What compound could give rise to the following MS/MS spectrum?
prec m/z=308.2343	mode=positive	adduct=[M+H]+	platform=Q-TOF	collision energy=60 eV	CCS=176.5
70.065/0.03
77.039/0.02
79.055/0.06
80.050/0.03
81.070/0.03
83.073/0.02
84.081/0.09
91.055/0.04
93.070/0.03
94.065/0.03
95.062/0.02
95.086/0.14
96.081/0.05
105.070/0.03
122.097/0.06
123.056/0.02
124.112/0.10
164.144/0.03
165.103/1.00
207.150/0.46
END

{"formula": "C17H29N3O2", "name": "N-{3-cyclopropyl-3-azabicyclo[3.3.1]nonan-9-yl}-3-hydroxypiperidine-1-carboxamide", "smiles": "O=C(NC1C2CCCC1CN(C1CC1)C2)N1CCCC(O)C1"}
